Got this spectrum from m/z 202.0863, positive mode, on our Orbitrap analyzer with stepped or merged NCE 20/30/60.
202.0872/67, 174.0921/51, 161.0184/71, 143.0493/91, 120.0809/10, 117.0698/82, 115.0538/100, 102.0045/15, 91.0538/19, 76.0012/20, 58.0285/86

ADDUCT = [M+H-H2O]+
CANDIDATE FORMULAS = C12H13NO3 (+0.2 ppm), C10H15F2NS (+1.2 ppm), C6H14N5O2P (+4.9 ppm); 4 CHNOPSFCl formulas within 5 ppm
FORMULA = C12H13NO3
DIAGNOSTIC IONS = 91.0538 = benzyl/tropylium
RDBE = 7
SMILES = CN1C(=O)CC(C(=O)O)C1c1ccccc1
